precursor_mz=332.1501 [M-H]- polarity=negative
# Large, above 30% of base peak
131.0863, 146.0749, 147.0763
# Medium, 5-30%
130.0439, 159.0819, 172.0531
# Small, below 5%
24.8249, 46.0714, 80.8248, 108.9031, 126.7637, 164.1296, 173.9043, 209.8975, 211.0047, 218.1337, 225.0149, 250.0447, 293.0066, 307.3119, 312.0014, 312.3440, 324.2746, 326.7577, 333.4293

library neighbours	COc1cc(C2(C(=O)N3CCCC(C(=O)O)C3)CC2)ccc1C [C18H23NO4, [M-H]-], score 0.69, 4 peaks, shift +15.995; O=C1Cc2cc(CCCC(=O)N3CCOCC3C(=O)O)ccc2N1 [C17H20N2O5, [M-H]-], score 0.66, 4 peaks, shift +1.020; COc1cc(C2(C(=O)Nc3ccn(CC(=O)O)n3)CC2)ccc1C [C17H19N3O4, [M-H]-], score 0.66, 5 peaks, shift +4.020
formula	C18H23NO5
groups	carboxylic acid; amide; methoxy; benzene ring; morpholine
smiles	COc1cc(C2(C(=O)N3CCOC(CC(=O)O)C3)CC2)ccc1C
name	2-{4-[1-(3-methoxy-4-methylphenyl)cyclopropanecarbonyl]morpholin-2-yl}acetic acid
instrument	Bruker timsTOF Pro 2
collision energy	60 eV
ccs	257.0
